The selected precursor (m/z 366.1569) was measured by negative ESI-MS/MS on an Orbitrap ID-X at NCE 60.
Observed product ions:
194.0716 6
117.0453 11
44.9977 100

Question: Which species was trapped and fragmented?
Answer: [M+HCOO]-
Question: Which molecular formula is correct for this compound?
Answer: C18H19N5O
Question: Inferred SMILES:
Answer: c1(-n2cnc3ccccc32)ccc(CNC(=O)NC2CCC2)cn1
Question: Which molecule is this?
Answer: 1-{[6-(1H-1,3-benzodiazol-1-yl)pyridin-3-yl]methyl}-3-cyclobutylurea
